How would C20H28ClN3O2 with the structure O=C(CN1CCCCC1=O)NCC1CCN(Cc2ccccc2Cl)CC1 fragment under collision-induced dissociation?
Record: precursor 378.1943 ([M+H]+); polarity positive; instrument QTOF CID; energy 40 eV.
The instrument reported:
84.0816 / 270 C5H10N+
112.0762 / 999 C6H10NO+
125.0158 / 218 C7H6Cl+
140.0713 / 287 C7H10NO2+
222.1048 / 120 C13H17ClN+
239.1322 / 22 C13H20ClN2+
378.1962 / 30 C20H29ClN3O2+
CCS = 184.3
